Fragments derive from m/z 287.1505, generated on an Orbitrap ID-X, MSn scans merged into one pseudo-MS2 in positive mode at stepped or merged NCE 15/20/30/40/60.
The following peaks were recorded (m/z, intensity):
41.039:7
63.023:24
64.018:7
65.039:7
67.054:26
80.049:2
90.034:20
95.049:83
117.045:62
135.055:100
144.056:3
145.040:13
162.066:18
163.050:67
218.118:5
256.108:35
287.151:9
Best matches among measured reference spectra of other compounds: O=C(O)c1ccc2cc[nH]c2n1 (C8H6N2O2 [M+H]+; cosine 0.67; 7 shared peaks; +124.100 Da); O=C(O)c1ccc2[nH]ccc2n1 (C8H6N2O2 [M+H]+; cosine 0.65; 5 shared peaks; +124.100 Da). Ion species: [M+H]+. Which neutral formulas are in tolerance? C15H18N4O2 (+0.9 ppm), C8H18N10S (-1.5 ppm), C15H26OS2 (+2.5 ppm), C9H24Cl2N6 (-2.5 ppm); 11 CHNOPSFCl formulas within 5 ppm. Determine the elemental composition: C15H18N4O2. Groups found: amide; pyridine. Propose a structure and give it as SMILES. CNC(=O)C1CCCC1NC(=O)c1ccc2[nH]ccc2n1.
